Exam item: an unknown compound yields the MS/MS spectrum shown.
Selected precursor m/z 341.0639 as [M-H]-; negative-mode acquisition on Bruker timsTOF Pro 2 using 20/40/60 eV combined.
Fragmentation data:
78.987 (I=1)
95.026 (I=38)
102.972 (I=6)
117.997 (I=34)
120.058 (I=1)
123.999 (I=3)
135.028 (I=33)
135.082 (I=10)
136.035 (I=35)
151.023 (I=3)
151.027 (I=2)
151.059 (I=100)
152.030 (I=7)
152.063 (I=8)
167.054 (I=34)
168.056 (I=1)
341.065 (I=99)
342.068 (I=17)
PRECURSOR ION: C14H17N2O4S2-
FRAGMENTS: 151.059 C9H11S-; 136.035 C8H8S-; 95.026 C4H3N2O-
FORMULA: C14H18N2O4S2
GROUPS: benzene ring
SMILES: O=S(C)(=O)Cc1noc(CS(=O)c2ccc(C(C)C)cc2)n1
